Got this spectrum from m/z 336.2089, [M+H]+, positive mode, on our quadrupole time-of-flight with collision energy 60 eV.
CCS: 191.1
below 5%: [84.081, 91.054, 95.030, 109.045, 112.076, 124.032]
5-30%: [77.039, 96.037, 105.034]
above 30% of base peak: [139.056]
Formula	C18H26FN3O2
Smiles	COc1ccc(CN2CCN(C(=O)C3CCC(N)C3)CC2)cc1F
Name	3-{4-[(3-fluoro-4-methoxyphenyl)methyl]piperazine-1-carbonyl}cyclopentan-1-amine
